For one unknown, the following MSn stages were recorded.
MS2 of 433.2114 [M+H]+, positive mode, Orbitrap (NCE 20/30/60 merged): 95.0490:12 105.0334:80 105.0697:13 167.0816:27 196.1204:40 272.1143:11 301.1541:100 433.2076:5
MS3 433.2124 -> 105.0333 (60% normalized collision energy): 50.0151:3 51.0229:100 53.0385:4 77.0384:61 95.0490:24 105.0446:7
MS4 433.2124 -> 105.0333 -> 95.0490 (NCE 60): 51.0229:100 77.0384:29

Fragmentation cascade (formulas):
C26H29N2O4+ -(C19H24N2O3)-> C7H5O+
Molecular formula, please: C26H28N2O4. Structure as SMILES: c1cccc(C(=O)Nc2cc(OCC)c(NC(=O)CCc3ccccc3)cc2OCC)c1.
